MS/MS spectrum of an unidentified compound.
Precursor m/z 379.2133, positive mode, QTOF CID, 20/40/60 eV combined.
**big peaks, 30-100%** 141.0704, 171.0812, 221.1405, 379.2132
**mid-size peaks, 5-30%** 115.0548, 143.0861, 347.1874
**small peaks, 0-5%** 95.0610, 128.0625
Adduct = [M+H]+
Formula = C22H26N4O2
Smiles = COc1ccc2ccccc2c1CNc1cc(N2CCCC(CO)C2)ncn1
